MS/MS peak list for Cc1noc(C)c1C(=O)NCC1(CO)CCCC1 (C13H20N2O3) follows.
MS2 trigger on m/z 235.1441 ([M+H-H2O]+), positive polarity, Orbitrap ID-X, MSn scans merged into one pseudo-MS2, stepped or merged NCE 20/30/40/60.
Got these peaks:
43.018 (89), 54.034 (4), 55.018 (3), 55.054 (15), 67.054 (24), 82.029 (79), 93.070 (5), 95.086 (39), 98.097 (4), 124.039 (100), 141.066 (19), 153.065 (4), 235.145 (68)
